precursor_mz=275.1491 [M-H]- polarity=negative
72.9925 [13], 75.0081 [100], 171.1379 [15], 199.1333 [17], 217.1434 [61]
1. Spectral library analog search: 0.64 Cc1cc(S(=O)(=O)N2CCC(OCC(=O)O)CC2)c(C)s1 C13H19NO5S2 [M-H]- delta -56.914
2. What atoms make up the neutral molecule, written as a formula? C13H24O6
3. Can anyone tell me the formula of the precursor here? C13H23O6-
4. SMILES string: O=C(O)COCCCCCCCCCOCC(=O)O
5. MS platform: Orbitrap ID-X
6. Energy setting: NCE 60
